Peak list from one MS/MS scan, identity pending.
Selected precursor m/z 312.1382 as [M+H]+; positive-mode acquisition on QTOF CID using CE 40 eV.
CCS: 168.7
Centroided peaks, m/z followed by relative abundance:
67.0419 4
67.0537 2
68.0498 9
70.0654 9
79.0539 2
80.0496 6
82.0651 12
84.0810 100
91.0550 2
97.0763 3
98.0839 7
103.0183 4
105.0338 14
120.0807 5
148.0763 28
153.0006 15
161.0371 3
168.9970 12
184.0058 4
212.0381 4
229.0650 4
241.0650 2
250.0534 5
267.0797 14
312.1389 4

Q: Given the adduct [M+H]+, what is the neutral mass? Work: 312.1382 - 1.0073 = 311.1309 Da.
The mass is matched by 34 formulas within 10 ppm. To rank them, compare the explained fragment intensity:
C14H21N3O3S +1.8 ppm, 100%
C12H15F2N7O +1.0 ppm, 94%
C14H19ClFN5 -1.2 ppm, 92%
C12H18FN7S -6.2 ppm, 89%
C15H14FN7 +4.7 ppm, 87%
C14H21N3O3S explains m/z 168.9970 as C7H5O3S+, a fragment for which C12H15F2N7O has no subformula.
Top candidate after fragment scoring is C14H21N3O3S at +1.8 ppm with RDBE 6.
Reading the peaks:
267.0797 C12H15N2O3S+, loss of dimethylamine or ethylamine (C2H7N)
168.9970 C7H5O3S+, loss of C7H17N3
153.0006 C7H5O2S+, loss of C7H17N3O
148.0763 C9H10NO+, loss of C5H12N2O2S
105.0338 C7H5O+, loss of C7H17N3O2S; benzoyl
84.0810 C5H10N+, loss of C9H12N2O3S
82.0651 C5H8N+, loss of C9H14N2O3S
70.0654 C4H8N+, loss of C10H14N2O3S; pyrrolinium (proline/pyrrolidine immonium)
68.0498 C4H6N+, loss of C10H16N2O3S
Annotation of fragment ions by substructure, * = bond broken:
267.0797 *C(=O)c1cccc(S(=O)(=O)NCC2CCCN2)c1
168.9970 *C(=O)c1cccc(S(*)(=O)=O)c1
148.0763 *c1cccc(C(=O)N(C)C)c1
105.0338 *C(=O)c1cccc(*)c1
Everything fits CN(C)C(=O)c1cccc(S(=O)(=O)NCC2CCCN2)c1, a C14H21N3O3S molecule.
